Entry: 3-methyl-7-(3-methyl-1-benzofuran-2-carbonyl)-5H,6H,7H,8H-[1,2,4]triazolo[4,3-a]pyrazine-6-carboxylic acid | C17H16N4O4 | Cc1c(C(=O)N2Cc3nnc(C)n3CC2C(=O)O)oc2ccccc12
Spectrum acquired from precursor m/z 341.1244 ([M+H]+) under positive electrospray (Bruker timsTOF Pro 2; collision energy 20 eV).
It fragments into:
BIG PEAKS: 159.0448 / 341.1250
MID-SIZE PEAKS: 96.0564 / 137.0833 / 165.0775 / 297.1351 / 323.1150
CCS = 181.5
